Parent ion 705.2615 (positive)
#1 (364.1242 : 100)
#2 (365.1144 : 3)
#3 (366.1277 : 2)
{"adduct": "[2M+Na]+", "formula": "C16H18F3N3O2", "instrument": "Bruker timsTOF Pro 2", "collision_energy": "stepped 20/40/60 eV", "ccs": "259.3"}
